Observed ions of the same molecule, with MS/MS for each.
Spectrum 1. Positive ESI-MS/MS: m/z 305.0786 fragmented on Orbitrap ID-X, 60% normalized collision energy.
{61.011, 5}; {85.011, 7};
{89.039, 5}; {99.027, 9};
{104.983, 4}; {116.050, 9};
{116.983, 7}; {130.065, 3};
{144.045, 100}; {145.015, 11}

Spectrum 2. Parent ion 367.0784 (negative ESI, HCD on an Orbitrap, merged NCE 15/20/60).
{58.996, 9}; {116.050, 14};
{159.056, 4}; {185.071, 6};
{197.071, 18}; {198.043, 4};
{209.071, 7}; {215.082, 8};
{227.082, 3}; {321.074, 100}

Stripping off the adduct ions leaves 322.0819 from 305.0786 as [M+H-H2O]+; 322.0802 from 367.0784 as [M+HCOO]-.
Question: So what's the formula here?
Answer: C15H18N2O2S2
Question: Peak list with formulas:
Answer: from the [M+H-H2O]+ precursor, 145.015 C6H9S2+; 144.045 C9H6NO+; 116.983 C4H5S2+; 116.050 C8H6N+; 99.027 C5H7S+
Question: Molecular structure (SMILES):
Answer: O=C(NCC1(O)CSCCSC1)c1cc2ccccc2[nH]1
